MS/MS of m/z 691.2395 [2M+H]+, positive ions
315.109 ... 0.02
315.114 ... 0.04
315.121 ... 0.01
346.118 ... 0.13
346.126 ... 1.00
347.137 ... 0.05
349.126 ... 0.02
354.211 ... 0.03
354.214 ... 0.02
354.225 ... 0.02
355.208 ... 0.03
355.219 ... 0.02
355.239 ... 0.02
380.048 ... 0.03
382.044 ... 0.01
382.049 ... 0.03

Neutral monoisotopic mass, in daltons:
345.1176
Formula:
C19H17F2NO3
MS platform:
Bruker timsTOF Pro 2
Collision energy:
20 eV
Collision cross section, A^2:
256.5
